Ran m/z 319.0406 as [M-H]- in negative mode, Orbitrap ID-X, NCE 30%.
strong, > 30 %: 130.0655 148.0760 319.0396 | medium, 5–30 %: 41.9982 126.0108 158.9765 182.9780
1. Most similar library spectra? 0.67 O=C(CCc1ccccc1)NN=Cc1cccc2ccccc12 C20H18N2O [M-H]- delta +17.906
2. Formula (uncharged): C16H14Cl2N2O
3. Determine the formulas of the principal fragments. 148.0760 C9H10NO-; 130.0655 C9H8N-; 41.9982 CNO-
4. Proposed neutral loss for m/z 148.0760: C7H3Cl2N
5. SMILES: O=C(CCc1ccccc1)NN=Cc1cccc(Cl)c1Cl
6. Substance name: N'-(2,3-dichlorobenzylidene)-3-phenylpropanohydrazide
